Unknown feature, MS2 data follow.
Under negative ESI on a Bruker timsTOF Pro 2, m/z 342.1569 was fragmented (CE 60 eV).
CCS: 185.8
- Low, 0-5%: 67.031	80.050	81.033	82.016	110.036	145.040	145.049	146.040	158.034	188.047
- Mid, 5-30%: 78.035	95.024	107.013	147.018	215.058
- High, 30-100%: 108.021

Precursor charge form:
[M-H]-
Molecular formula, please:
C17H21N5O3
Deduced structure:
COc1ncccc1C(=O)Nc1cnn(CC(=O)NC2CCCC2)c1
Which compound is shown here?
N-{1-[(cyclopentylcarbamoyl)methyl]-1H-pyrazol-4-yl}-2-methoxypyridine-3-carboxamide
